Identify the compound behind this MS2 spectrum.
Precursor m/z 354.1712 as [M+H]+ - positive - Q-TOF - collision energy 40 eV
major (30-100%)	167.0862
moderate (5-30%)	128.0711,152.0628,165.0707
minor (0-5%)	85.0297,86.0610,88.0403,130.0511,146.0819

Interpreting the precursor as [M+H]+ gives M = 354.1712 - 1.0073, i.e. 353.1639 Da.
49 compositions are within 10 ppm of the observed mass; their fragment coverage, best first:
C21H23NO4 +3.4 ppm, 93%
C12H25FN5O4P +3.1 ppm, 88%
C12H28N5O3PS -3.2 ppm, 88%
Best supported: C21H23NO4, mass error +3.4 ppm, RDBE 11.
Subformula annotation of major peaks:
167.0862 C13H11+, loss of C8H13NO4
165.0707 C13H9+, loss of C8H15NO4
146.0819 C6H12NO3+, loss of C15H12O
128.0711 C6H10NO2+, loss of C15H14O2
86.0610 C4H8NO+, loss of C17H16O3
Structural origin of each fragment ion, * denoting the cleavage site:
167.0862 *C(c1ccccc1)c1ccccc1
165.0707 *C(c1ccccc1)c1ccccc1
146.0819 *N1CCOC(CC(=O)O)C1
86.0610 *C1CN(*)CCO1
Verdict: O=C(O)CC1CN(C(=O)CC(c2ccccc2)c2ccccc2)CCO1 (formula C21H23NO4).
